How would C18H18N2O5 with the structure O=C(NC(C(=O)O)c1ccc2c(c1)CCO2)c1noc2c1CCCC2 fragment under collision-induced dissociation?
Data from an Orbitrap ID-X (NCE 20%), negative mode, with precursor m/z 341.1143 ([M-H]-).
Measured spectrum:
idx;ProductMz;relative abundance;Ion
1;41.9983;81;CNO-
2;69.0093;4;
3;122.0614;22;C7H8NO-
4;134.0613;15;C8H8NO-
5;135.0455;11;C8H7O2-
6;144.0459;3;C9H6NO-
7;146.0614;8;C9H8NO-
8;152.0720;25;C8H10NO2-
9;161.0724;12;C9H9N2O-
10;164.0594;2;C8H8N2O2-
11;200.0596;100;C11H8N2O2-
12;201.0674;9;C11H9N2O2-
13;254.1196;5;
14;297.1255;89;C17H17N2O3-
